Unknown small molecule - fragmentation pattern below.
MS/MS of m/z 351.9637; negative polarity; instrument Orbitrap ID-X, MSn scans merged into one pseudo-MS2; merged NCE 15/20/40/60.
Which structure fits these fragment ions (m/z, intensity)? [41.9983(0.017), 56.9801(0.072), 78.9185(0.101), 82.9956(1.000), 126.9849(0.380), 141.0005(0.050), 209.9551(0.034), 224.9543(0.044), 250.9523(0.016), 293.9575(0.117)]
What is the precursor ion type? [M-H]-
Formula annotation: C14H12BrNO3S
Structural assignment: O=C(COC(=O)c1ccsc1)NCc1ccc(Br)cc1
